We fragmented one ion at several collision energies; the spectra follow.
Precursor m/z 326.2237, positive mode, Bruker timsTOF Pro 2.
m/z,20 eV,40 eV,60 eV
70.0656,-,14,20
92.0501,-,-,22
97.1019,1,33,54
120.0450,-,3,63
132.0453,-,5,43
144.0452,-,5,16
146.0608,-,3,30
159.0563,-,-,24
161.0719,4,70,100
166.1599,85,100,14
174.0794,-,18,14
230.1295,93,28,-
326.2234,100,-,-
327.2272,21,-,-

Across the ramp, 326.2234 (C20H28N3O+) is the base peak at the low end and 161.0719 (C9H9N2O+) at the high end.
{"adduct": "[M+H]+", "fragments": "230.1295 C13H16N3O+; 174.0794 C10H10N2O+; 166.1599 C11H20N+; 161.0719 C9H9N2O+; 159.0563 C9H7N2O+; 144.0452 C9H6NO+; 97.1019 C7H13+; 70.0656 C4H8N+", "formula": "C20H27N3O", "smiles": "CC1CCC(N(Cc2nc3ccccc3c(=O)n2C)C2CC2)CC1", "name": "2-{[cyclopropyl(4-methylcyclohexyl)amino]methyl}-3-methyl-3,4-dihydroquinazolin-4-one"}
